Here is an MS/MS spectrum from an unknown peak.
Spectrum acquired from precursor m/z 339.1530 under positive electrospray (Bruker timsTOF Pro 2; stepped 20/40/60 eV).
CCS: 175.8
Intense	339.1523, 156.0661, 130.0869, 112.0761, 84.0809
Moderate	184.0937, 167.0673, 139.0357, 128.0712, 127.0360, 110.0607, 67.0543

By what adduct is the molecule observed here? [M+Na]+. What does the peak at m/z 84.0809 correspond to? C5H10N+. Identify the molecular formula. C15H20N6O2. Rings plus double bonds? 9. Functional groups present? amide; tertiary amine; aniline nitrogen; nitrile; urea; pyridine; piperazine. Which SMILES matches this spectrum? CNC(=O)NC(=O)CCN1CCN(c2cc(C#N)ccn2)CC1.
